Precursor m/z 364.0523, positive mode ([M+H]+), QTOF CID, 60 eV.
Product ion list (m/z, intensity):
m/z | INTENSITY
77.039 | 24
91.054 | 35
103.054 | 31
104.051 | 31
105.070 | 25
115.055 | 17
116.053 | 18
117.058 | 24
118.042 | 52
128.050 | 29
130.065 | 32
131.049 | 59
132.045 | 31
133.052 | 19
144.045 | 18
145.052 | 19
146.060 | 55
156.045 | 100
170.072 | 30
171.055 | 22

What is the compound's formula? C16H14ClN3O3S. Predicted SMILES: COc1ccccc1-c1cc(NS(=O)(=O)c2cccc(Cl)c2)[nH]n1. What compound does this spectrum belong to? 3-chloro-N-[3-(2-methoxyphenyl)-1H-pyrazol-5-yl]benzene-1-sulfonamide.
